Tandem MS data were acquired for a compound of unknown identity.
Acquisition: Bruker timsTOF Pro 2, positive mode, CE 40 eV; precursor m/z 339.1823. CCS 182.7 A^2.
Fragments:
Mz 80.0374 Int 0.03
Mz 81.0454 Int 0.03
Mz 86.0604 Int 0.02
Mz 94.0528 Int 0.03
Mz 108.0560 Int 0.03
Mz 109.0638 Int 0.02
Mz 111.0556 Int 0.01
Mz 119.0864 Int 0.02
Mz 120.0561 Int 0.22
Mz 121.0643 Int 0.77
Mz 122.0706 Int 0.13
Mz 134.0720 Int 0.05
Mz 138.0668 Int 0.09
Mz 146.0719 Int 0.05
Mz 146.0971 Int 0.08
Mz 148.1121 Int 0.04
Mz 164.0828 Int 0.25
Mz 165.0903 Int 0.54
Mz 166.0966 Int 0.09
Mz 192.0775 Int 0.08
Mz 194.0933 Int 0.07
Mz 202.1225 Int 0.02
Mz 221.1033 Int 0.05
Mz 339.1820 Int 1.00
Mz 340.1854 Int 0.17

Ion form [M+H]+; neutral M computed as 339.1823 - 1.0073 = 338.1750.
38 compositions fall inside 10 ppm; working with C19H22N4O2 (+2.2 ppm; RDBE 11).
Peak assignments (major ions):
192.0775 C9H10N3O2+, loss of C10H13N
164.0828 C8H10N3O+, loss of C11H13NO
146.0971 C10H12N+, loss of C9H11N3O2
138.0668 C6H8N3O+, loss of C13H15NO
120.0561 C6H6N3+, loss of C13H17NO2
Conclusion: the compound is Cc1ccc2c(c1)CN(C(=O)C1CC(O)CN1c1ccncn1)CC2, formula C19H22N4O2.
